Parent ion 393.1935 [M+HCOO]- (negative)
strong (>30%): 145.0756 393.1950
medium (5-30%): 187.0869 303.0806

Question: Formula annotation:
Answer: C21H24N4O
Question: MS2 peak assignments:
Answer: 187.0869 C11H11N2O-, 145.0756 C9H9N2-
Question: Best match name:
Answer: 1-(5,6-dimethyl-1H-1,3-benzodiazol-1-yl)-3-(2-ethyl-1H-1,3-benzodiazol-1-yl)propan-2-ol
Question: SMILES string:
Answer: CCc1nc2ccccc2n1CC(O)Cn1cnc2cc(C)c(C)cc21
Question: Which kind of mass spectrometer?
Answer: Bruker timsTOF Pro 2
Question: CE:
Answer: 20 eV
Question: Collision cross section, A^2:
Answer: 195.8
